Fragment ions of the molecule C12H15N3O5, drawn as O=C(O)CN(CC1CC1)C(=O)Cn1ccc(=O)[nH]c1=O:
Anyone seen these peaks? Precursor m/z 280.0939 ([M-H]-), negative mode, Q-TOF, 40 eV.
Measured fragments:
> 81.022	9
> 96.045	5
> 108.010	100
> 111.020	56
> 111.023	10
> 124.028	17
> 138.043	14
> 193.098	35
